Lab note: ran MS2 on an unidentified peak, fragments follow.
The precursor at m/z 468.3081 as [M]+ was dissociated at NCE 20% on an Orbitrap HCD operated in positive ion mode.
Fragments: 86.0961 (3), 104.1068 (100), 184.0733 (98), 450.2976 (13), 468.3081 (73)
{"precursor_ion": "C22H47NO7P+", "fragments": "450.2976 C22H45NO6P+, 184.0733 C5H15NO4P+, 104.1068 C5H14NO+", "neutral_losses": "H2O (water) to 450.2976", "diagnostic_ions": "184.0733 = phosphocholine head group, 104.1068 = choline", "formula": "C22H47NO7P+", "class": "Lipids and lipid-like molecules / Glycerophospholipids", "np_class": "Fatty acids / Glycerophospholipids", "groups": "ester; alcohol; quaternary ammonium; phosphate; long alkyl chain", "smiles": "CCCCCCCCCCCCCC(=O)OCC(O)COP(=O)(O)OCC[N+](C)(C)C", "name": "1-Myristoyl-sn-glycero-3-phosphocholine"}
